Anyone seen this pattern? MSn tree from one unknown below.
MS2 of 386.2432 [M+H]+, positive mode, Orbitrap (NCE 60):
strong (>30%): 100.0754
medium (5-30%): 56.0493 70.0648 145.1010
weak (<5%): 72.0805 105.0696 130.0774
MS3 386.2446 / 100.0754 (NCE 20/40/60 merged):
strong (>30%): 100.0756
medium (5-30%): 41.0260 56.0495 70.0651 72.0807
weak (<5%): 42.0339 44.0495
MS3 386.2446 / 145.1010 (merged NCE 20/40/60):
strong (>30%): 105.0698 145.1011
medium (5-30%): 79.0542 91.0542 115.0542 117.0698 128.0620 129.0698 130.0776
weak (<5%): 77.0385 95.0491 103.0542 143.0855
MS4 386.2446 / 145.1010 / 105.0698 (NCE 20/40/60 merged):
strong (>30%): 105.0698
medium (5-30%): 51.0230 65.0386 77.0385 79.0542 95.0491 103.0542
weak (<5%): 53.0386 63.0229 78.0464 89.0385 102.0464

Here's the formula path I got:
C22H32N3O3+, minus C17H22N2O2 gives C5H10NO+
C22H32N3O3+, minus C11H19N3O3 gives C11H13+, minus C3H4 gives C8H9+
- Deduce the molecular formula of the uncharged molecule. C22H31N3O3
- Proposed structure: Cc1cc(C)cc(C2(C(=O)N3CCN(C(=O)CN4CCOCC4)CC3)CC2)c1
